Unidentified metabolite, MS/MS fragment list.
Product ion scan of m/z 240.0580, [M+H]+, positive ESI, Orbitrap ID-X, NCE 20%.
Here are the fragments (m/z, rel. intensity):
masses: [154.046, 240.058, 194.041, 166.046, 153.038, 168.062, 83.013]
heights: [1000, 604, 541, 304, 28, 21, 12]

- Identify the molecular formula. C10H7F2N3O2
- Please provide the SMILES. Cc1c(C(=O)O)nnn1-c1ccc(F)c(F)c1
